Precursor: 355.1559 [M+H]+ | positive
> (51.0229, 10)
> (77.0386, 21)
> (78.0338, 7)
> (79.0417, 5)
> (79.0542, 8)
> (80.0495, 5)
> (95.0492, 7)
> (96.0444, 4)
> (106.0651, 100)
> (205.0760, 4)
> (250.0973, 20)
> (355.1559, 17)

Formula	C22H18N4O
Fragments	250.0973 C15H12N3O+, 106.0651 C7H8N+, 79.0417 C5H5N+, 78.0338 C5H4N+, 77.0386 C6H5+
Smiles	O=C(NCCc1ccncc1)c1cc(-c2ccncc2)nc2ccccc12
Instrument	Orbitrap ID-X, MSn scans merged into one pseudo-MS2
Collision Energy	NCE 20/30/40/60 merged
